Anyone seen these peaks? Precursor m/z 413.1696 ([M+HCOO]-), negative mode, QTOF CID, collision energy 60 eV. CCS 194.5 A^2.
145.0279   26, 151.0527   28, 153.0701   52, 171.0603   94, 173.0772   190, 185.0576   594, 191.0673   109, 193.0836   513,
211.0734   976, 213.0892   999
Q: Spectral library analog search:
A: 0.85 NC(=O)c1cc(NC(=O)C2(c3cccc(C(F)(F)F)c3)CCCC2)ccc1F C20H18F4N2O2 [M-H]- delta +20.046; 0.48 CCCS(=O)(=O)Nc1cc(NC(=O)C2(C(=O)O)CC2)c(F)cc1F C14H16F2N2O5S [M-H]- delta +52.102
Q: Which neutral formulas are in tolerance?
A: C19H23F3N2O2 (+0.6 ppm), C25H21FN2 (+6.8 ppm), C16H27F3N2O2S (-8.5 ppm); 67 CHNOPSFCl formulas within 10 ppm
Q: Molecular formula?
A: C19H23F3N2O2
Q: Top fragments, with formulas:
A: 213.0892 C12H12F3-, 211.0734 C12H10F3-, 193.0836 C12H11F2-, 185.0576 C10H8F3-, 173.0772 C12H10F-
Q: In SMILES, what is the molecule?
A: O=C(NCCNC(=O)C1(c2cccc(C(F)(F)F)c2)CCCC1)C1CC1
Q: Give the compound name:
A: N-[2-(cyclopropylformamido)ethyl]-1-[3-(trifluoromethyl)phenyl]cyclopentane-1-carboxamide
